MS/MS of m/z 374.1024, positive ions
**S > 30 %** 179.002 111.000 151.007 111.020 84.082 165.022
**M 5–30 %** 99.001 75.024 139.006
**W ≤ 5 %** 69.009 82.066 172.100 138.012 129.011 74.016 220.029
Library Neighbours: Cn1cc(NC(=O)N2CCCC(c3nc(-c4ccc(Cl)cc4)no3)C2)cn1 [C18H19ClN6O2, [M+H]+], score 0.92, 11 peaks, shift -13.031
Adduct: [M+H]+
Formula: C17H16ClN5O3
Diagnostic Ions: 84.082 = tetrahydropyridinium (piperidine type)
Smiles: N(C(=O)N1CCCC(c2nc(-c3ccc(Cl)cc3)no2)C1)c1ccon1
Instrument: Bruker timsTOF Pro 2
Collision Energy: 60 eV
Ccs: 180.4
